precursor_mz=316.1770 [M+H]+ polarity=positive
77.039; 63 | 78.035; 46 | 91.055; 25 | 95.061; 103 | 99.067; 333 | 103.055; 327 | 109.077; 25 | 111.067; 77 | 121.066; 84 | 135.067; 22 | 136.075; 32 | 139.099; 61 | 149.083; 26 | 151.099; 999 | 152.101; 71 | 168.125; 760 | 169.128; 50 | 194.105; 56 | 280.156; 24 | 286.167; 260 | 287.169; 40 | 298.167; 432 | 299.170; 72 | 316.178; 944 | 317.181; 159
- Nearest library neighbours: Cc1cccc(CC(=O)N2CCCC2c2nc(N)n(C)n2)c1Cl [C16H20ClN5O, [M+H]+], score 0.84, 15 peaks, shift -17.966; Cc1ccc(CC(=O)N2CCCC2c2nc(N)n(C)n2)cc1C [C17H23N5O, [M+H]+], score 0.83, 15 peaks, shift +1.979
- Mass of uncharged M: 315.1695
- what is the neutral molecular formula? C16H21N5O2
- MS2 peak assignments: 298.167 C16H20N5O+; 286.167 C15H20N5O+; 168.125 C7H14N5+; 151.099 C7H11N4+; 121.066 C8H9O+; 111.067 C4H7N4+; 103.055 C8H7+; 99.067 C3H7N4+
- Any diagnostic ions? 77.039 = phenyl
- Structure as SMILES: c1cccc(C(CO)C(=O)N2CCCC2c2nc(N)n(C)n2)c1
- MS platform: Bruker timsTOF Pro 2
- Energy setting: stepped 20/40/60 eV
- Collision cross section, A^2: 175.4
